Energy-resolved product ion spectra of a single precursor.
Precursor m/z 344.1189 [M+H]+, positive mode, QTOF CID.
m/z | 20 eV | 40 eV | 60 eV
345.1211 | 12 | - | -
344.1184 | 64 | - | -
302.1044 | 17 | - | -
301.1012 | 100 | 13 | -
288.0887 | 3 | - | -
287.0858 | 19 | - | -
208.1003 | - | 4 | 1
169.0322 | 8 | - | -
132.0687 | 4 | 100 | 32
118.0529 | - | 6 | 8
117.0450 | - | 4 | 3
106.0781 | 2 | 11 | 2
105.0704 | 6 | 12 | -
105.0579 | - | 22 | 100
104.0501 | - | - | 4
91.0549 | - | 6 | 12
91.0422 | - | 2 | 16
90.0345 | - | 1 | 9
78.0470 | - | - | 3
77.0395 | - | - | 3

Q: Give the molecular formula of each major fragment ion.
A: 106.0781 C8H10+, 105.0704 C8H9+, 91.0549 C7H7+, 91.0422 C6H5N+
Q: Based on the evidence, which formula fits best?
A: C16H17N5O2S
Q: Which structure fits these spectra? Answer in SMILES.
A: S(=O)(=O)(Nc1cccc(-c2nnnn2C)c1)c1cc(C)ccc1C
